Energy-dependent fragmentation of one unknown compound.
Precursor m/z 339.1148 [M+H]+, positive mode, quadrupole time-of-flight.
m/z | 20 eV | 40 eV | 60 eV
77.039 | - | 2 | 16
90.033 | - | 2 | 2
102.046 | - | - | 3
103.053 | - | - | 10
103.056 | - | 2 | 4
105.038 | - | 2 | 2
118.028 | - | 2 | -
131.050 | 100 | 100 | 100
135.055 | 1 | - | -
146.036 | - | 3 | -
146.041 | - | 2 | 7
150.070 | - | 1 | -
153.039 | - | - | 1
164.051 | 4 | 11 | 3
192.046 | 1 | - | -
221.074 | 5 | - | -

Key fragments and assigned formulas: 164.051 C9H7FNO+; 103.053 C8H7+; 77.039 C6H5+
Deduce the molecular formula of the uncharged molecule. C19H15FN2O3
Exam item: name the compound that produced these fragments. N-[(1-benzofuran-2-yl)methyl]-7-fluoro-2-oxo-1,2,3,4-tetrahydroquinoline-4-carboxamide
Give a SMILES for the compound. O=C1CC(C(=O)NCc2cc3ccccc3o2)c2ccc(F)cc2N1
